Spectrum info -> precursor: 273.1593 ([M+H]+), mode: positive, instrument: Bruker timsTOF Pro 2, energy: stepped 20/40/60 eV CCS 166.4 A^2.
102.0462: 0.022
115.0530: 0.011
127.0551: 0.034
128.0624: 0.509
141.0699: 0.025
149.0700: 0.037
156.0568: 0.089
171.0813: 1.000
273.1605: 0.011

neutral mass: 272.1525
formula: C16H20N2O2
groups: amide, methoxy, tertiary amine, benzene ring
smiles: COc1ccc2cc(CN(C)CCC(N)=O)ccc2c1
